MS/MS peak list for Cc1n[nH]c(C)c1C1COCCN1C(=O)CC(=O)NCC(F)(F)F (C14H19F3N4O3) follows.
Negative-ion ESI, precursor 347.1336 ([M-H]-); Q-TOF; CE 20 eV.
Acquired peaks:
n  mass/charge  I
1  347.134  100
2  122.023  76
3  166.013  41
4  209.054  38
5  327.128  37
6  137.072  28
7  206.093  18
8  251.065  15
